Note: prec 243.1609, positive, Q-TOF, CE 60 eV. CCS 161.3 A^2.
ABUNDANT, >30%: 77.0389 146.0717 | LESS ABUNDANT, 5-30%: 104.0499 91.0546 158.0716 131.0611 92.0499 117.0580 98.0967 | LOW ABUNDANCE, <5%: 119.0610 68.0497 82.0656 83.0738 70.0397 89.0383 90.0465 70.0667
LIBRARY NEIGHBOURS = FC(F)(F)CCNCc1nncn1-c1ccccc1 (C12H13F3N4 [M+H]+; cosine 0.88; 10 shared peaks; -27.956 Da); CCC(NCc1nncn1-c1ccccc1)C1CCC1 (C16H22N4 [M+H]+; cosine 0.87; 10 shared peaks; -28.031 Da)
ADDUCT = [M+H-CH3OH]+
CANDIDATE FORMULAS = C15H22N4O (+1.7 ppm), C15H30S2 (+3.4 ppm), C14H26O5 (+6.6 ppm); 8 CHNOPSFCl formulas within 10 ppm
FORMULA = C15H22N4O
NAME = (2-methoxy-2-methylbutyl)[(4-phenyl-4H-1,2,4-triazol-3-yl)methyl]amine
SMILES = c1ccccc1-n1cnnc1CNCC(C)(CC)OC
